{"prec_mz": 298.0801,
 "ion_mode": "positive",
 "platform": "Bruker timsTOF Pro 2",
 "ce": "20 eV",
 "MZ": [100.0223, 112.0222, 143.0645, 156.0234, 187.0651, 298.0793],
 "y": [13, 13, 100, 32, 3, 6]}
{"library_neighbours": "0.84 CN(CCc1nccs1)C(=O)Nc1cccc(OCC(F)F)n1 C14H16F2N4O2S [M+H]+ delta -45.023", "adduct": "[M+H]+", "formula": "C11H15N5OS2", "groups": "urea; thiazole", "smiles": "CCc1nnc(NC(=O)N(C)Cc2scnc2C)s1", "name": "3-(5-ethyl-1,3,4-thiadiazol-2-yl)-1-methyl-1-[(4-methyl-1,3-thiazol-5-yl)methyl]urea"}
